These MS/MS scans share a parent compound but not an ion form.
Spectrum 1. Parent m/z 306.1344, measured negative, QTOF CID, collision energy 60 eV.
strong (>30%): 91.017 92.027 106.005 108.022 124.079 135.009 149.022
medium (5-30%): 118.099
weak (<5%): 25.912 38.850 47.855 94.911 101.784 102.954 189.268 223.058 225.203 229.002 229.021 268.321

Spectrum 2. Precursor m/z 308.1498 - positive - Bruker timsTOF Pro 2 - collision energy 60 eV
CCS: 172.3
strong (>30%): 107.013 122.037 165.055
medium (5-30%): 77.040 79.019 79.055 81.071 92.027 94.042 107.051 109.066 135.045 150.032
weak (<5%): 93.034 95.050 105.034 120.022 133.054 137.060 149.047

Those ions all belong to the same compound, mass 307.1417 from 306.1344 as [M-H]-, 307.1425 from 308.1498 as [M+H]+.
1. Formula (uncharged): C16H21NO5
2. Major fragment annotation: from the [M-H]- precursor, 149.022 C8H5O3-; 108.022 C6H4O2-; 92.027 C6H4O-; 91.017 C6H3O-
3. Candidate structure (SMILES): COc1ccc(C(=O)NC2CCC(C(=O)O)CC2)c(OC)c1
